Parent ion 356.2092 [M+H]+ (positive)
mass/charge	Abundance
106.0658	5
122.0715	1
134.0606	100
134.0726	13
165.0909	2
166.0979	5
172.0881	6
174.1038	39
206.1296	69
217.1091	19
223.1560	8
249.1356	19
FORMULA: C19H25N5O2
FRAGMENTS: 206.1296 C11H16N3O+, 174.1038 C10H12N3+, 134.0606 C8H8NO+
SMILES: COC1CC(CNC(=O)Cc2ccncc2C)N(c2cc(C)ncn2)C1
INSTRUMENT: Bruker timsTOF Pro 2
COLLISION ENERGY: 40 eV
CCS: 188.0
